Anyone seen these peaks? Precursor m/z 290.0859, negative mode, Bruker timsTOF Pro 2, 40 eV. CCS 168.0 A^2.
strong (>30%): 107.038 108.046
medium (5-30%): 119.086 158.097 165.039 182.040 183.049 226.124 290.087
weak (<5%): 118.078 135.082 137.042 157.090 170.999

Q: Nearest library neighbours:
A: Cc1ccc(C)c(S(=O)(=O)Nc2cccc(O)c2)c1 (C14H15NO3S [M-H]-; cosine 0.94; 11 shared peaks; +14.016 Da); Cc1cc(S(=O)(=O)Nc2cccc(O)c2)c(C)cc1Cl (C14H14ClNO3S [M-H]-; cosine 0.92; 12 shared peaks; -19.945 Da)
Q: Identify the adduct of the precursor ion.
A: [M-H]-
Q: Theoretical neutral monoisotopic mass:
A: 291.0929
Q: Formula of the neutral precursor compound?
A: C15H17NO3S
Q: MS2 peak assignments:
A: 183.049 C9H11O2S-; 182.040 C9H10O2S-; 170.999 C6H5NO3S-; 165.039 C9H9OS-; 137.042 C8H9S-; 119.086 C9H11-; 108.046 C6H6NO-; 107.038 C6H5NO-
Q: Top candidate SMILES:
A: Cc1cc(C)c(S(=O)(=O)Nc2cccc(O)c2)cc1C
Q: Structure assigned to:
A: N-(3-hydroxyphenyl)-2,4,5-trimethylbenzene-1-sulfonamide
